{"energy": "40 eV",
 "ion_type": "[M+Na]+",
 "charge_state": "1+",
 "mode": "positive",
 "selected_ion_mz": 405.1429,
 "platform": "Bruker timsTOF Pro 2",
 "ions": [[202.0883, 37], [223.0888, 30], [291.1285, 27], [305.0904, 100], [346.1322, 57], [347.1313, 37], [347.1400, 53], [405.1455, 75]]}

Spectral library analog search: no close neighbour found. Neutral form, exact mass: 382.1529. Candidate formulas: C14H27F5N2S2 (+0.3 ppm), C12H24F2N8S2 (+0.9 ppm), C21H22N2O5 (+2.1 ppm), C13H27ClN6O3S (-4.5 ppm), C15H28Cl2F4N2 (-7.6 ppm); 108 CHNOPSFCl formulas within 10 ppm. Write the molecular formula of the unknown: C21H22N2O5. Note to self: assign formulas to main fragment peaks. 347.1400 C21H19N2O3+, 346.1322 C21H18N2O3+, 305.0904 C16H14N2NaO3+. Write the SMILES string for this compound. Cc1ccc(N2CCCC2=O)c(C(=O)NCc2cccc(OCC(=O)O)c2)c1. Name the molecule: 2-[3-({[5-methyl-2-(2-oxopyrrolidin-1-yl)phenyl]formamido}methyl)phenoxy]acetic acid.
